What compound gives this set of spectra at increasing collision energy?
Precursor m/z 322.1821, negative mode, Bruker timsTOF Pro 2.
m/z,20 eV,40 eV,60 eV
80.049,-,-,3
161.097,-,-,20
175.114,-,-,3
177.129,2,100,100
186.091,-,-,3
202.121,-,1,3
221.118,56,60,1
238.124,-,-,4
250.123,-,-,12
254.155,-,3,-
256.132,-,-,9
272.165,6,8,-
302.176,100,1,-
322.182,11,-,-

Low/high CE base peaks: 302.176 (C18H24NO3-) / 177.129 (C12H17O-).
{"adduct": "[M-H]-", "fragments": "302.176 C18H24NO3-; 250.123 C17H16NO-; 177.129 C12H17O-; 161.097 C11H13O-", "formula": "C18H26FNO3", "smiles": "CC(C)c1cc(C(=O)N2CC(F)CC2CO)c(O)c(C(C)C)c1"}
